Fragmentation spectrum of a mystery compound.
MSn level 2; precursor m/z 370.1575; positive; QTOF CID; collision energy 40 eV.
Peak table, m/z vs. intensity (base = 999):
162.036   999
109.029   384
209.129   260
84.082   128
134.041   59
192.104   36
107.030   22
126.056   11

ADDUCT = [M+H]+
NEUTRAL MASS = 369.1489
FRAGMENTS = 162.036 C9H5FNO+; 134.041 C8H5FN+; 84.082 C5H10N+
DIAGNOSTIC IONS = 84.082 = tetrahydropyridinium (piperidine type)
FORMULA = C20H20FN3O3
SMILES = Cc1occc1C(=O)NC1CCN(C(=O)c2c[nH]c3cc(F)ccc23)CC1
